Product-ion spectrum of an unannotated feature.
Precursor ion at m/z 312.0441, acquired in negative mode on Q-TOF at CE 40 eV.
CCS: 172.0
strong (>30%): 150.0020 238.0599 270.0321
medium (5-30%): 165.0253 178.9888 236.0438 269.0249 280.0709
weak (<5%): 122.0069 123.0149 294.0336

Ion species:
[M-H]-
What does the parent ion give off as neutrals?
C2H2O (ketene) to 270.0321
Which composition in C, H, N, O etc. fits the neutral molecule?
C13H10F3N3OS
Structural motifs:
amide; benzene ring; pyrimidine; trifluoromethyl
Which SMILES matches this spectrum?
CC(=O)Nc1ccc(Sc2nccc(C(F)(F)F)n2)cc1
